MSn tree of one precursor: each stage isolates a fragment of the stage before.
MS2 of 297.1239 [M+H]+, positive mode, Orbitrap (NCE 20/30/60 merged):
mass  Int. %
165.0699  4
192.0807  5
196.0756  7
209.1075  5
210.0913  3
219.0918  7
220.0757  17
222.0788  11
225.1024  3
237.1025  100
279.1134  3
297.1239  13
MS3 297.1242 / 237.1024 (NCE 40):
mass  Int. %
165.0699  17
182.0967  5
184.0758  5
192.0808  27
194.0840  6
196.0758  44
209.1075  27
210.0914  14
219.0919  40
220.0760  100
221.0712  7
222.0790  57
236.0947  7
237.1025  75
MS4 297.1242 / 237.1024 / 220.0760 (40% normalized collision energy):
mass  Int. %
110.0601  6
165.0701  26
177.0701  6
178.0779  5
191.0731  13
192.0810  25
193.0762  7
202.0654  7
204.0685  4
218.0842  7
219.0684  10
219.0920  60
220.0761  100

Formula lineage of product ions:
C17H17N2O3+, minus C2H4O2 gives C15H13N2O+, minus H3N gives C15H10NO+
Formula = C17H16N2O3
Class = Indoles and derivatives / Indolines
Smiles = c1cccc2c1NC(=O)C2=Cc1[nH]cc(C)c1CCC(=O)O
